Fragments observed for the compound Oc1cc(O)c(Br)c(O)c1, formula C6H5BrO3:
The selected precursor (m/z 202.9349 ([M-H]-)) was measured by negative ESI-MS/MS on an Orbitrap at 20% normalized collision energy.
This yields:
large [above 30% of base peak]: 202.9338 / 78.9182 / 123.0080. medium [5-30%]: 95.0131.
